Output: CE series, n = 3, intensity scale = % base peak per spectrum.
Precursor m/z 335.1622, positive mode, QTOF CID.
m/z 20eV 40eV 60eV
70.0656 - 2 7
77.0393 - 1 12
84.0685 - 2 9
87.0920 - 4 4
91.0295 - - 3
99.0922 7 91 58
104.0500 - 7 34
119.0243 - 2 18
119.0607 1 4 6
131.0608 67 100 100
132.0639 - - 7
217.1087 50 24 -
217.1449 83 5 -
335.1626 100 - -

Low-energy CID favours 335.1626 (C18H19N6O+), whereas high-energy CID favours 131.0608 (C8H7N2+).
{"adduct": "[M+H]+", "fragments": "217.1449 C12H17N4+; 217.1087 C11H13N4O+; 131.0608 C8H7N2+; 119.0243 C6H3N2O+; 99.0922 C5H11N2+; 77.0393 C6H5+", "formula": "C18H18N6O", "smiles": "C1CN(Cc2nc3ccccc3[nH]2)CCN1C(=O)c1cc(C#N)c[nH]1"}
